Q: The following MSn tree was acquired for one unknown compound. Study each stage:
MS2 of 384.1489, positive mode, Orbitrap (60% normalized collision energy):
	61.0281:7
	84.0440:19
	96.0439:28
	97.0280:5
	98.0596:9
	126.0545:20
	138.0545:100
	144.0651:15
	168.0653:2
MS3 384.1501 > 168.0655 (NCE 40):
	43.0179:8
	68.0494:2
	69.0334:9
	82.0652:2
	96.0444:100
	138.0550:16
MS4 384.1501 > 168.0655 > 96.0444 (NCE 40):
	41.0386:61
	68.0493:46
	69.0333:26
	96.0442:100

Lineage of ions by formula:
C14H26NO11+ -(C6H16O8)-> C8H10NO3+ -(C3H4O2)-> C5H6NO+
Q: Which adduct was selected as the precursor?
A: [M+H]+
Q: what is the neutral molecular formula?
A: C14H25NO11
Q: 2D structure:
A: CC(=O)NC1C(O)OC(CO)C(OC2OC(CO)C(O)C(O)C2O)C1O
Q: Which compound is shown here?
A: N-acetyllactosamine
